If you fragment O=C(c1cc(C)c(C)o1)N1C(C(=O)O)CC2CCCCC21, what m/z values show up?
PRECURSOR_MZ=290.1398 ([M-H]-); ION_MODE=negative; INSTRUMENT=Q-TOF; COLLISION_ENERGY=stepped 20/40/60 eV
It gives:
Tall [30-100%]	246.151	290.141
Medium [5-30%]	95.051
Short [0-5%]	94.042	204.139
Ion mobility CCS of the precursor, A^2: 176.5
